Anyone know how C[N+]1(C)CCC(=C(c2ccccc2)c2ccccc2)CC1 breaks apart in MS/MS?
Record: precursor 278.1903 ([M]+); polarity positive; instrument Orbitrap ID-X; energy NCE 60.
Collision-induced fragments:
MAJOR: 58.0648. MODERATE: 91.0538. MINOR: 42.0337, 115.0538, 129.0694, 278.1902.
